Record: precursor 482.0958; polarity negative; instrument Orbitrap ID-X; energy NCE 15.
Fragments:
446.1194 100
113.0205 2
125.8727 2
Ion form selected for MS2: [M+Cl]-. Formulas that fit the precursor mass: C21H22FN3O5S (0.0 ppm), C17H25ClF3NO7 (-1.7 ppm), C17H21F3N5O4P (-4.3 ppm); 129 CHNOPSFCl formulas within 5 ppm. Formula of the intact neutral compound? C21H22FN3O5S. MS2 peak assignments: 446.1194 C21H21FN3O5S-. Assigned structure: Cc1ccc(NC(=O)C2CCCN2S(=O)(=O)c2cc3c(cc2C)NC(=O)CO3)cc1F.
